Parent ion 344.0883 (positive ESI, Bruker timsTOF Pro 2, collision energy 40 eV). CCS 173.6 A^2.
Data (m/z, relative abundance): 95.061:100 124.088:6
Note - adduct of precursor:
[M+H]+
Neutral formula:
C14H15F2N3O3S
Ion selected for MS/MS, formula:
C14H16F2N3O3S+
Unsaturation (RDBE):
8
Moieties:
amide, sulfone, benzene ring, pyrazole, aryl fluoride
Write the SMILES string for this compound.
CN(Cc1cnn(C)c1)C(=O)CS(=O)(=O)c1ccc(F)c(F)c1
Any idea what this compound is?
2-(3,4-difluorobenzenesulfonyl)-N-methyl-N-[(1-methyl-1H-pyrazol-4-yl)methyl]acetamide
